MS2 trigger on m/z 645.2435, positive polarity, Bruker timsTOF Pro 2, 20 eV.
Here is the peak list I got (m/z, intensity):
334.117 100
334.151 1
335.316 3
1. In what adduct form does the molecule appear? [2M+Na]+
2. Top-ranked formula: C17H17N3O3
3. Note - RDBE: 11
